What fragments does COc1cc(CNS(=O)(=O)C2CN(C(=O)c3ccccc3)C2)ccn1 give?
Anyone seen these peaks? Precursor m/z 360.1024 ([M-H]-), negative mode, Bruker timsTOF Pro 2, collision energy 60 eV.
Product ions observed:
63.961 16 O2S-
64.969 10 HO2S-
77.041 19 C6H5-
93.023 100 C5H3NO-
107.037 3
108.046 44 C6H6NO-
132.033 2
147.055 11
160.077 3 C10H10NO-
Ion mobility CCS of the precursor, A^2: 189.3
